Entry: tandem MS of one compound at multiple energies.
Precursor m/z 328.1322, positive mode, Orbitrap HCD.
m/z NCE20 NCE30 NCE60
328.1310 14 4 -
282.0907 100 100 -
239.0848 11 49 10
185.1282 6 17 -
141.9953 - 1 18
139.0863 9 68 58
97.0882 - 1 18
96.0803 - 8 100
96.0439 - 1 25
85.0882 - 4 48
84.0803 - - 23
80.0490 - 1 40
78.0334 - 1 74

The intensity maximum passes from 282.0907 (C12H16N3O3S+) at low energy to 96.0803 (C6H10N+) at high energy.
What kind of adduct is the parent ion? [M+H]+
Proposed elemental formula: C14H21N3O4S
Identify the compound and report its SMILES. CCOC(=O)NCC1CCN(S(=O)(=O)c2cccnc2)CC1
